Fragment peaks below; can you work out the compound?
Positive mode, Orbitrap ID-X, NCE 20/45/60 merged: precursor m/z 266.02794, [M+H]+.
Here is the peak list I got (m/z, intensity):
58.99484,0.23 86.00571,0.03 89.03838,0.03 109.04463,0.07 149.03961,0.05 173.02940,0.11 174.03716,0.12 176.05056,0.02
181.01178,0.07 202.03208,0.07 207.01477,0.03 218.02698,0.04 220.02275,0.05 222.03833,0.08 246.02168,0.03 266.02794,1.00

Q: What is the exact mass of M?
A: 265.0209
Q: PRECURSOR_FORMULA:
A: C12H9FNO3S+
Q: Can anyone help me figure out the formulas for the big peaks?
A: 222.03833 C11H9FNOS+, 202.03208 C11H8NOS+, 174.03716 C10H8NS+, 173.02940 C10H7NS+, 109.04463 C7H6F+
Q: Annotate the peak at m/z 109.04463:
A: C7H6F+
Q: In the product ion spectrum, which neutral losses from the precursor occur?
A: CO2 (carbon dioxide) to 222.03833
Q: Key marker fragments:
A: 109.04463 = fluorobenzyl
Q: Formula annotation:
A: C12H8FNO3S
Q: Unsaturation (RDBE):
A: 9
Q: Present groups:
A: carboxylic acid, phenol, benzene ring, thiazole, aryl fluoride
Q: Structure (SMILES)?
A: O=C(O)c1cnc(C=Cc2ccc(O)c(F)c2)s1
